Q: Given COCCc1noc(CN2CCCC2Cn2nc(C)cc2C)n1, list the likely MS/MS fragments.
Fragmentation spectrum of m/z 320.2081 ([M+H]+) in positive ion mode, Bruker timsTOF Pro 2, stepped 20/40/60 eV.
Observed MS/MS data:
80.050|2%(C5H6N+) 81.057|3%(C5H7N+) 82.065|3%(C5H8N+) 84.081|17%(C5H10N+) 94.065|5%(C6H8N+) 96.081|100%(C6H10N+) 109.076|7%(C6H9N2+) 139.087|24% 192.150|78%(C11H18N3+) 224.140|23%(C11H18N3O2+) 320.209|28%(C16H26N5O2+)
CCS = 169.4
